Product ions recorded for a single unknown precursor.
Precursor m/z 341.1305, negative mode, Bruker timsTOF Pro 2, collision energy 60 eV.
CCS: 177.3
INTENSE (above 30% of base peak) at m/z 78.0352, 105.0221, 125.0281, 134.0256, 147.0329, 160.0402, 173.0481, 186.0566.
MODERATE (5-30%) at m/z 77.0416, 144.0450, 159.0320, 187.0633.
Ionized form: [M-H]-. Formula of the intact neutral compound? C19H19FN2O3. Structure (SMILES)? O=C(Nc1ccc(O)cc1F)C1CCCN(C(=O)c2ccccc2)C1. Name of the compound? 1-benzoyl-N-(2-fluoro-4-hydroxyphenyl)piperidine-3-carboxamide.
